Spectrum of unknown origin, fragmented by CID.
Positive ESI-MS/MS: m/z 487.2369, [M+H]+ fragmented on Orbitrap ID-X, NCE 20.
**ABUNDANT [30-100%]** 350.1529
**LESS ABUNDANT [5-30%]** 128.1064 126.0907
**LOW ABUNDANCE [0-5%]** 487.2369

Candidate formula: C25H34N4O4S. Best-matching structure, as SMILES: COc1ccc(C)cc1NC(=O)CSc1nc(=O)n(CCCN2CCOCC2)c2c1CCCC2.
